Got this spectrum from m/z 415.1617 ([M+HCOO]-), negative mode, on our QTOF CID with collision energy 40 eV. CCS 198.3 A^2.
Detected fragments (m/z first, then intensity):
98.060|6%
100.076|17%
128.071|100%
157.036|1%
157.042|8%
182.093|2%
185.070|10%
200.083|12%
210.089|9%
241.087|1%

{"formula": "C19H22N4O4", "smiles": "C=CCNC(=O)c1cccc(-c2noc(CN3CCCCC(O)C3=O)n2)c1"}
